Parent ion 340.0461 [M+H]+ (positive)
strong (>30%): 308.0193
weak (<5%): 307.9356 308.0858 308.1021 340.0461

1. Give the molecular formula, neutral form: C14H15BrFN3O
2. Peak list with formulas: 308.0193 C13H12BrFN3+
3. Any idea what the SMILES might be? COC(C)(CNc1ncc(Br)cn1)c1ccccc1F
4. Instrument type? Orbitrap ID-X
5. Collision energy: 15% (normalized)
